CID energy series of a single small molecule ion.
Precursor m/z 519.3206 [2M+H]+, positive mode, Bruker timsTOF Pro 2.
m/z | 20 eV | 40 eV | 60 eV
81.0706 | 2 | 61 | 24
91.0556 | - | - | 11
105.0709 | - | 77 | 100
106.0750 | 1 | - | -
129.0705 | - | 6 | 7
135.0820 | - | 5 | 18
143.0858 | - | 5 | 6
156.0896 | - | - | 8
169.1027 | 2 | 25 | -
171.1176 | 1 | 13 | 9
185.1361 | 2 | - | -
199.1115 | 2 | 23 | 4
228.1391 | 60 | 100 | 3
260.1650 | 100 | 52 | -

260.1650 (C16H22NO2+) is most intense at low collision energy but is overtaken by 105.0709 (C8H9+) at high collision energy.
{"fragments": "260.1650 C16H22NO2+, 228.1391 C15H18NO+, 199.1115 C14H15O+, 135.0820 C9H11O+, 105.0709 C8H9+, 91.0556 C7H7+, 81.0706 C6H9+", "formula": "C16H21NO2", "smiles": "c1(CNC(=O)CC2C=CCC2)cccc(COC)c1", "name": "2-(cyclopent-2-en-1-yl)-N-{[3-(methoxymethyl)phenyl]methyl}acetamide"}
